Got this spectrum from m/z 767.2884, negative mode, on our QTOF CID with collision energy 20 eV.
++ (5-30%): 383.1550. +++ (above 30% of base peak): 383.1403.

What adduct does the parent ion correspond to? [2M-H]-. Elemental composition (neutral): C17H20N8OS. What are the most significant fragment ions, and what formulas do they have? 383.1403 C17H19N8OS-.
